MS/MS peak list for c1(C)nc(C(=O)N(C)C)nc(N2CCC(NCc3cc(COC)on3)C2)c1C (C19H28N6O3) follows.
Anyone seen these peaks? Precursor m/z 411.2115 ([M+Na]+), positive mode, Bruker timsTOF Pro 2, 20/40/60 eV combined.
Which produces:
Strong [> 30 %] | 298.164 [C14H21N5NaO+] 411.213 [C19H28N6NaO3+]
Medium [5–30 %] | 175.097 [C9H11N4+] 276.180
Weak [≤ 5 %] | 299.157
CCS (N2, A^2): 201.0
